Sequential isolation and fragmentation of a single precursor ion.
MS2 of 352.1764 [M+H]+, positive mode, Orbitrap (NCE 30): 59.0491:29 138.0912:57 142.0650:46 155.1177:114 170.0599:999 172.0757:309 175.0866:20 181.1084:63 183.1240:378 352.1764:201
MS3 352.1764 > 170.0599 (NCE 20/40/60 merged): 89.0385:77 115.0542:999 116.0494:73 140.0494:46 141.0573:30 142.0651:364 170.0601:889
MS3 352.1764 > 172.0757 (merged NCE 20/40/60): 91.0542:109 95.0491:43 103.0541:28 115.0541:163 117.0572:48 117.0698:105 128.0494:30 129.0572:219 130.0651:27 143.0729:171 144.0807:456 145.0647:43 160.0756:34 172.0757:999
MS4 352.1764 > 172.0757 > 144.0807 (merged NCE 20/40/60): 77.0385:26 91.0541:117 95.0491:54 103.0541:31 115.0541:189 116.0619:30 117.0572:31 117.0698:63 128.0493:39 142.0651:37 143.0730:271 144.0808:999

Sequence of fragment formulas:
C19H22N5O2+ -(C8H14N4O)-> C11H8NO+
C19H22N5O2+ -(C8H12N4O)-> C11H10NO+ -(CO)-> C10H10N+
1. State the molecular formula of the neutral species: C19H21N5O2
2. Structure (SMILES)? COCCn1nnc2c1CCN(C(=O)c1cnc3ccccc3c1C)C2
3. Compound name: 3-[1-(2-methoxyethyl)-1H,4H,5H,6H,7H-[1,2,3]triazolo[4,5-c]pyridine-5-carbonyl]-4-methylquinoline
